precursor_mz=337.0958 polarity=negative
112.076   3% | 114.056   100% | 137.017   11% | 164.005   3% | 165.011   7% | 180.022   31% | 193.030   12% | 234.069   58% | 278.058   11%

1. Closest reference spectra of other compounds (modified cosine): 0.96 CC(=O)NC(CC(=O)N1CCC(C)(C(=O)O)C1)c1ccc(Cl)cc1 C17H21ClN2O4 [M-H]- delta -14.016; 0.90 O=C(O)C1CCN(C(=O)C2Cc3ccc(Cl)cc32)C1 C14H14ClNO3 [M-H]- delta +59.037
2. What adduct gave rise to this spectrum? [M-H]-
3. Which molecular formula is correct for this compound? C16H19ClN2O4
4. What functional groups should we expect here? carboxylic acid; amide; benzene ring; pyrrolidine; aryl chloride
5. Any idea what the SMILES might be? CC(=O)NC(CC(=O)N1CCC(C(=O)O)C1)c1ccc(Cl)cc1
6. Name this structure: 1-[3-(4-chlorophenyl)-3-acetamidopropanoyl]pyrrolidine-3-carboxylic acid
7. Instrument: Bruker timsTOF Pro 2
8. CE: 40 eV
9. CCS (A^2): 178.7
